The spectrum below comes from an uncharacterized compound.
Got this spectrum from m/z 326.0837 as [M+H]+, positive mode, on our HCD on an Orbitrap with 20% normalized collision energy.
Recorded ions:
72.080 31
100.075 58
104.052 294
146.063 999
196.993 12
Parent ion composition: C13H17ClN5OS+. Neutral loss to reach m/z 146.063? C7H5ClN4. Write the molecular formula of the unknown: C13H16ClN5OS. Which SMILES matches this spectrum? CCN(CC)C(=O)CSc1nnnn1-c1ccc(Cl)cc1. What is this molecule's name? 2-{[1-(4-chlorophenyl)-1H-tetraazol-5-yl]sulfanyl}-N,N-diethylacetamide.
